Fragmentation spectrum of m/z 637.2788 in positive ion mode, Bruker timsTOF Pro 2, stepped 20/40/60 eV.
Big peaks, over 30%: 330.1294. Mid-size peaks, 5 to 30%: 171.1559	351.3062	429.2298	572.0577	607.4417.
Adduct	[2M+Na]+
Formula	C17H17N5O
